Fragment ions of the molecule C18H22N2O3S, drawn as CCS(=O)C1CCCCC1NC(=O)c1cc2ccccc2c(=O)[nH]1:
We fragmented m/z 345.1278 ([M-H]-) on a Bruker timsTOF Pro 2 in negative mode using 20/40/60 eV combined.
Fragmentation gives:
144.0457 100 C9H6NO-
187.0512 8 C10H7N2O2-
265.0995 7
267.1142 93 C16H15N2O2-
281.0756 8
299.0861 9 C16H15N2O2S-
317.0966 10 C16H17N2O3S-
345.1289 20 C18H21N2O3S-
CCS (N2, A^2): 184.6
